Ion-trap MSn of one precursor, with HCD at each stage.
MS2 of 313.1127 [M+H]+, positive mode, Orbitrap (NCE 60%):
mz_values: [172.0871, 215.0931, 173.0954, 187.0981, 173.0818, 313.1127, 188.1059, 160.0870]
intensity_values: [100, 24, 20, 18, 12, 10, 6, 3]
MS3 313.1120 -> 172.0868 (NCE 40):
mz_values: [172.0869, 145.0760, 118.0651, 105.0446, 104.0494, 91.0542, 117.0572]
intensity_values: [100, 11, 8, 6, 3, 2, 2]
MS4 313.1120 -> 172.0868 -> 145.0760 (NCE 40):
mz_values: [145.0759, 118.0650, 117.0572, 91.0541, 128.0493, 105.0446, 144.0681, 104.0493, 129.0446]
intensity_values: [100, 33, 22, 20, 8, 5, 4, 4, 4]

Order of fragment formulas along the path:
C16H17N4OS+ -(C6H7NOS)-> C10H10N3+ -(CHN)-> C9H9N2+
{"formula": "C16H16N4OS", "smiles": "Cn1nc(-c2ccncc2)cc1CNC(=O)Cc1cccs1"}
